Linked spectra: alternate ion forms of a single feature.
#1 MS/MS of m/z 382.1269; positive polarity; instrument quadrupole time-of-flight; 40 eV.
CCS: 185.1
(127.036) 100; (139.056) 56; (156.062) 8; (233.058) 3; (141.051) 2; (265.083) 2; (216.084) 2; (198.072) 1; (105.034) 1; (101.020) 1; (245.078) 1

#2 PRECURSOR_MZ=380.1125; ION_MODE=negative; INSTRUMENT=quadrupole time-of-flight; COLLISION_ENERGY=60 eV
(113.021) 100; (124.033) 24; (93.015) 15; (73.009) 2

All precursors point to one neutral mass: 381.1196 from 382.1269 as [M+H]+, 381.1198 from 380.1125 as [M-H]-.
What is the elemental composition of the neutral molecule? C19H18F3NO4
Give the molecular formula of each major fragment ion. from the [M+H]+ precursor, 156.062 C8H8F2N+, 139.056 C8H8FO+, 127.036 C7H5F2+
Compound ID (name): 3-{N-[(3,4-difluorophenyl)methyl]-2-(3-fluoro-4-methoxyphenyl)acetamido}propanoic acid
In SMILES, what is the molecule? COc1ccc(CC(=O)N(CCC(=O)O)Cc2ccc(F)c(F)c2)cc1F
